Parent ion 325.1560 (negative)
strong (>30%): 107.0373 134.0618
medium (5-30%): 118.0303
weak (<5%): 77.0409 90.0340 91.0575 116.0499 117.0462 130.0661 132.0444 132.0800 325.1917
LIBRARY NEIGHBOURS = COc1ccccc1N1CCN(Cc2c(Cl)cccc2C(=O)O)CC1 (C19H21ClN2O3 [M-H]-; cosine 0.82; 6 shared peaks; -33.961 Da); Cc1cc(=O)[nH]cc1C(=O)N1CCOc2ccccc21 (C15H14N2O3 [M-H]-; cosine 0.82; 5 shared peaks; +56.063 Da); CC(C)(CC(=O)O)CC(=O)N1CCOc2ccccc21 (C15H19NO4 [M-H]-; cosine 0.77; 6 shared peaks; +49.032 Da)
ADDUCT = [M-H]-
FORMULA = C19H22N2O3
FRAGMENTS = 134.0618 C8H8NO-, 118.0303 C7H4NO-, 116.0499 C8H6N-, 107.0373 C6H5NO-
SMILES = COc1ccccc1N1CCN(Cc2ccccc2C(=O)O)CC1
INSTRUMENT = Bruker timsTOF Pro 2
COLLISION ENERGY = 40 eV
CCS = 186.3
